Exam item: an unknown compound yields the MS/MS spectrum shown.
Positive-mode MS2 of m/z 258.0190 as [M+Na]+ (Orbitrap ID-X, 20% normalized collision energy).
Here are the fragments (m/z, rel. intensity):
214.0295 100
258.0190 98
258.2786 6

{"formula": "C11H9NO3S", "groups": "carboxylic acid; methoxy; benzene ring; thiazole", "smiles": "COc1ccccc1-c1nc(C(=O)O)cs1"}
